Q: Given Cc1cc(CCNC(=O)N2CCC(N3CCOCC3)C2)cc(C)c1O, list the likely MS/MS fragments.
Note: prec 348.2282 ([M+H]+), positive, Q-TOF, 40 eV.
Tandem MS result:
155.082  1.00 = C7H11N2O2+; 183.113  0.59 = C9H15N2O2+; 129.103  0.50 = C6H13N2O+
149.097  0.28 = C10H13O+; 157.134  0.25 = C8H17N2O+; 140.108  0.18 = C8H14NO+
112.076  0.09 = C6H10NO+; 100.076  0.07 = C5H10NO+
